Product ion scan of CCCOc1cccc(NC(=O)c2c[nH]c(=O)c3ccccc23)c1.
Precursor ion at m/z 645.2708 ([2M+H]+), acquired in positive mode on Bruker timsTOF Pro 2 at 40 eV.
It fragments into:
323.1390=1000, 281.0932=149, 172.0398=118, 152.1079=111, 146.0614=60, 110.0600=23
